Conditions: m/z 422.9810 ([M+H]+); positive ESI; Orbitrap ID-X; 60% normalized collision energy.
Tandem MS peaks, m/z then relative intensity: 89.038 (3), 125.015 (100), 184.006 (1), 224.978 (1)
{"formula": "C16H11ClN4O2S3", "precursor_ion": "C16H12ClN4O2S3+", "diagnostic_ions": "125.015 = chlorobenzyl", "groups": "sulfonamide; thioether; benzene ring; aryl chloride", "smiles": "O=S1(=O)N=C(Nc2nnc(SCc3ccccc3Cl)s2)c2ccccc21"}
